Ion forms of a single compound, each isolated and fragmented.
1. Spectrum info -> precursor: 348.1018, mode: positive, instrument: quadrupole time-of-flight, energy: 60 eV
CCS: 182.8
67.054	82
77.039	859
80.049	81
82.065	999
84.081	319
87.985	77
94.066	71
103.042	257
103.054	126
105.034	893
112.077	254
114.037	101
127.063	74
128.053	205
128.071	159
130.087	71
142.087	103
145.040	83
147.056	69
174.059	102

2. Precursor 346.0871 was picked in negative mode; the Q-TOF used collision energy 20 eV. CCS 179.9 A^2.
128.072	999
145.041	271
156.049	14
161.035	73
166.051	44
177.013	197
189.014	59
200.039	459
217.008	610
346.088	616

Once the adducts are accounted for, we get 347.0945 from 348.1018 as [M+H]+, 347.0944 from 346.0871 as [M-H]-.
- Formula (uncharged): C16H17N3O4S
- Major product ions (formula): from the [M+H]+ precursor, 112.077 C6H10NO+; 105.034 C7H5O+; 84.081 C5H10N+; 82.065 C5H8N+; 77.039 C6H5+
- Structure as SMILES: O=C(O)C1CCN(C(=O)CSc2nnc(-c3ccccc3)o2)CC1
